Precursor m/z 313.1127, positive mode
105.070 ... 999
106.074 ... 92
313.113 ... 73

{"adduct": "[M+H]+", "neutral_mass": "312.1045", "formula": "C16H16N4OS", "smiles": "Cc1cccc(CS(=O)Cc2nnnn2-c2ccccc2)c1", "instrument": "Bruker timsTOF Pro 2", "collision_energy": "20 eV", "ccs": "173.4"}
